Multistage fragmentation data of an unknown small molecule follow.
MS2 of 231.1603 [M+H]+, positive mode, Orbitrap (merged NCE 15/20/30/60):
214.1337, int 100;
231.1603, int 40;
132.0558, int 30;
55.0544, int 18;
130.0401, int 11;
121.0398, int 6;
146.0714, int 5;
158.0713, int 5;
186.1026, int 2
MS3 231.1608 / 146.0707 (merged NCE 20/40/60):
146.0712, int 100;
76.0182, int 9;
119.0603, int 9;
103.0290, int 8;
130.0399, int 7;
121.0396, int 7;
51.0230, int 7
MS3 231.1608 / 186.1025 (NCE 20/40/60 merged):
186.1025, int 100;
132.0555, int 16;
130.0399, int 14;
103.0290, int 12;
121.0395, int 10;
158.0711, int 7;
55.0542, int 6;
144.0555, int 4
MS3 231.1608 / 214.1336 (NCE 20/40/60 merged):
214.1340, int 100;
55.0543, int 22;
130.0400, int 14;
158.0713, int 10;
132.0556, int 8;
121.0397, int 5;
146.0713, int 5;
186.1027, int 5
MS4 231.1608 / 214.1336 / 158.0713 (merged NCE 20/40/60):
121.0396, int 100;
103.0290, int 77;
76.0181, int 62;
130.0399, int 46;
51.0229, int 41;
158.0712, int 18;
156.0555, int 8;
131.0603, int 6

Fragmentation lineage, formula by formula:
C13H19N4+, minus C5H11N gives C8H8N3+
C13H19N4+, minus C2H7N gives C11H12N3+
C13H19N4+, minus H3N gives C13H16N3+, minus C4H8 gives C9H8N3+
Predicted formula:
C13H18N4
Predicted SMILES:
c1cc(N2CCC(CCN)CC2)cnc1C#N
Assigned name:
5-[4-(2-aminoethyl)piperidin-1-yl]pyridine-2-carbonitrile
